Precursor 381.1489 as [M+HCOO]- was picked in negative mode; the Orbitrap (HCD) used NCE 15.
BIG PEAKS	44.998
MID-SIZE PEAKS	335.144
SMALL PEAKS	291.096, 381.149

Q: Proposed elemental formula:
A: C17H24N2O3S
Q: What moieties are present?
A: amide; sulfone; secondary amine; benzene ring; pyrrolidine
Q: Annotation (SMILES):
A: c1cccc(S(C)(=O)=O)c1CCNC(=O)C12CCCC1NCC2
